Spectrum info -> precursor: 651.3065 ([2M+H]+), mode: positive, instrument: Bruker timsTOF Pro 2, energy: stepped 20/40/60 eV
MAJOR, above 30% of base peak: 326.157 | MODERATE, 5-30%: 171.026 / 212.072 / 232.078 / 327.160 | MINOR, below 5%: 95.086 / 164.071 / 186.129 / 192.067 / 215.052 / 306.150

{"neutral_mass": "325.1489", "formula": "C17H21F2NO3", "fragments": "306.150 C17H21FNO3+, 232.078 C10H12F2NO3+, 212.072 C10H11FNO3+, 171.026 C8H5F2O2+", "name": "4-[2-(difluoromethoxy)benzoyl]-1-oxa-4-azaspiro[5.5]undecane", "smiles": "C1CN(C(=O)c2ccccc2OC(F)F)CC2(CCCCC2)O1"}
